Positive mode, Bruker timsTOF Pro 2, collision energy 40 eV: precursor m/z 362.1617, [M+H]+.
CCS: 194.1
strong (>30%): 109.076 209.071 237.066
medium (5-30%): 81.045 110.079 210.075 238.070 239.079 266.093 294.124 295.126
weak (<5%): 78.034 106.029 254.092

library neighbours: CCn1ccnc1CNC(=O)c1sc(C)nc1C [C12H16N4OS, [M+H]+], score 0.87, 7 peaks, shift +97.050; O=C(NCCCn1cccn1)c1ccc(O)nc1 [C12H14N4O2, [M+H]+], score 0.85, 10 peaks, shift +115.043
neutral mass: 361.1539
formula: C20H19N5O2
precursor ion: C20H20N5O2+
rdbe: 14
smiles: Cc1noc2nc(-c3ccccc3)cc(C(=O)NCCCn3cccn3)c12
